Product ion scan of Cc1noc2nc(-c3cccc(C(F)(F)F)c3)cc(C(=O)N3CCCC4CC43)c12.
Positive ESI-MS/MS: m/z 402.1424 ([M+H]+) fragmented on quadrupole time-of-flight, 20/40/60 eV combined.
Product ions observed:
**HIGH** 402.1434
**MID** 305.0629,307.0703,345.0945,373.1178,374.1255
**LOW** 277.0621,322.0819,334.0831,343.0823
Ion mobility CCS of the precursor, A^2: 194.6
